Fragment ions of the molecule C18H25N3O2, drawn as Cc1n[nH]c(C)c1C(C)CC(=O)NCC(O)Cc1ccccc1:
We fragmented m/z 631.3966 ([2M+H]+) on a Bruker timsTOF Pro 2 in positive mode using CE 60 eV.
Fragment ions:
Peak m/z = 316.203 298.191 183.113 176.107 165.103 152.108 134.097 123.092 117.071 91.055
I = 11 2 11 6 33 10 8 100 11 6
Ion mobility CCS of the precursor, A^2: 240.2
